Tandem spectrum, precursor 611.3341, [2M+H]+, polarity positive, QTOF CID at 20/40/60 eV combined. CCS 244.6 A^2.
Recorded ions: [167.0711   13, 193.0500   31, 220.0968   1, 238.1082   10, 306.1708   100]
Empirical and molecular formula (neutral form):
C17H23NO4
functional_groups:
amide; methoxy; benzene ring
SMILES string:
CCN(C(=O)c1cc(OC)c2c(c1)OCCO2)C1CCCC1
